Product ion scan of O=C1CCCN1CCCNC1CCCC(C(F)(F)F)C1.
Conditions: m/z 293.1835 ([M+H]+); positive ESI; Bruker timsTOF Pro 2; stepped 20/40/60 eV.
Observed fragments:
strong (>30%): 98.061 [C5H8NO+] 126.092 [C7H12NO+] 293.185 [C14H24F3N2O+]
medium (5-30%): 70.066 [C4H8N+]
weak (<5%): 69.034 [C4H5O+]
